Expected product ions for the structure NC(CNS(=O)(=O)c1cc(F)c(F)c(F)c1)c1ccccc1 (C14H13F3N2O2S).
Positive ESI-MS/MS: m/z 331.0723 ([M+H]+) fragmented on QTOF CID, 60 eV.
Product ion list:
strong (>30%): 81.0148 91.0553 118.0658 131.0111 [C6H2F3+] 159.0171
medium (5-30%): 117.0581
weak (<5%): 104.0504 150.9824 [C5H2F3S+]
Ion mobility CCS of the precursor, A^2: 175.1
